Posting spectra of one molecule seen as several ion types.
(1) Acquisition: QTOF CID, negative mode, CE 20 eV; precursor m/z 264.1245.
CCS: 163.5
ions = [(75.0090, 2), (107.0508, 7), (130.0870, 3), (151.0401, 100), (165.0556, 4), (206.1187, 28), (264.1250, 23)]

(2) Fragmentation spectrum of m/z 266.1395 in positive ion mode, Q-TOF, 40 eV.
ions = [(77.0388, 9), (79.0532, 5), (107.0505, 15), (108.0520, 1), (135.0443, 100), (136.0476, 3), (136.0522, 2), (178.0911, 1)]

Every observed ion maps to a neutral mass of 265.1318 from 264.1245 as [M-H]-; 265.1322 from 266.1395 as [M+H]+.
Suggest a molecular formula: C14H19NO4. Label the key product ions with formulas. from the [M+H]+ precursor, 135.0443 C8H7O2+, 107.0505 C7H7O+, 79.0532 C6H7+, 77.0388 C6H5+. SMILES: Cc1ccc(C(=O)OCC(=O)NC(C)(C)C)c(O)c1.
